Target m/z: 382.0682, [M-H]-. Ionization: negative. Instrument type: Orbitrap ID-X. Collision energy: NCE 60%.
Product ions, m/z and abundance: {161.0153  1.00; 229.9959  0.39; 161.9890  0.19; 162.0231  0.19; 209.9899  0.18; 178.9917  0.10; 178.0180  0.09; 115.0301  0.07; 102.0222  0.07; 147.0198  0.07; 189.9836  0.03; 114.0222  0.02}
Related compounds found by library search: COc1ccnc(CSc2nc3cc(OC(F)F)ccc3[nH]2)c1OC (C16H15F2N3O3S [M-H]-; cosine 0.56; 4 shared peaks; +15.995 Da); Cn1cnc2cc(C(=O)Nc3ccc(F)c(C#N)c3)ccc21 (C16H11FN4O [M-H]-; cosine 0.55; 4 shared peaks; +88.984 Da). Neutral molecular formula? C16H15F2N3O4S. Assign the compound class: Organoheterocyclic compounds > Benzimidazoles > Sulfinylbenzimidazoles. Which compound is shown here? pantoprazole. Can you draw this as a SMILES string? COc1ccnc(C[S+]([O-])c2nc3ccc(OC(F)F)cc3[nH]2)c1OC.
